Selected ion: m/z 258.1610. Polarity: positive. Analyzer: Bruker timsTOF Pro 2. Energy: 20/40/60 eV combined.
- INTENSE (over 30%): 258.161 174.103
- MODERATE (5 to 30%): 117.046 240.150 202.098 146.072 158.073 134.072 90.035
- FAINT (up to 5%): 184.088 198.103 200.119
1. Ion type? [M+H]+
2. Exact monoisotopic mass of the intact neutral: 257.1528
3. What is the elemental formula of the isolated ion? C15H20N3O+
4. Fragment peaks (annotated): 240.150 C15H18N3+; 174.103 C10H12N3+; 117.046 C7H5N2+
5. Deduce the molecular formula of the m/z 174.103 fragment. C10H12N3+
6. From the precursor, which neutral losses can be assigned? H2O (water) to 240.150
7. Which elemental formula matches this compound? C15H19N3O
8. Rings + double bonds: 8
9. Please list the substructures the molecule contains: nitrile, pyridine, morpholine
10. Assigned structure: c1(C#N)ccc(C)c(N2CC(C)OC(C3CC3)C2)n1
